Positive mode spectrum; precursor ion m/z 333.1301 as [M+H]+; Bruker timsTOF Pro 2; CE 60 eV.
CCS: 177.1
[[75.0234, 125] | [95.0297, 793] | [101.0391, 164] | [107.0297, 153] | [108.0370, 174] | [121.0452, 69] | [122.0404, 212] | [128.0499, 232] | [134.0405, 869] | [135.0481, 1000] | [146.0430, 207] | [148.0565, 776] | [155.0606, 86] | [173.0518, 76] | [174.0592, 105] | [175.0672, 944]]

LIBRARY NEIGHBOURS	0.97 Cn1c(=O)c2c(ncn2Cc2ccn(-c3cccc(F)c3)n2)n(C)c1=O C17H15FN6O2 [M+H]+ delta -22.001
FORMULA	C15H17FN6S
FRAGMENTS	175.0672 C10H8FN2+, 174.0592 C10H7FN2+, 128.0499 C9H6N+, 95.0297 C6H4F+, 75.0234 C6H3+
SMILES	CC(C)n1c(N)nnc1SCc1ccn(-c2cccc(F)c2)n1
NAME	5-({[1-(3-fluorophenyl)-1H-pyrazol-3-yl]methyl}sulfanyl)-4-(propan-2-yl)-4H-1,2,4-triazol-3-amine
